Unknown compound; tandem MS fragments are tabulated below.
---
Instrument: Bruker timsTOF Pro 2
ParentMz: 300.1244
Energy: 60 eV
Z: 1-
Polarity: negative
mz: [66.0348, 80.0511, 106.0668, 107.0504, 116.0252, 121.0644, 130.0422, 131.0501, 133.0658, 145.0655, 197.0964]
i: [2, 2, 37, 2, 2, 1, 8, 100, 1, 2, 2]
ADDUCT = [M-H]-
FORMULA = C17H19NO4
SMILES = Cc1ccc2oc(CN3CC4COCC4(C(=O)O)C3)cc2c1
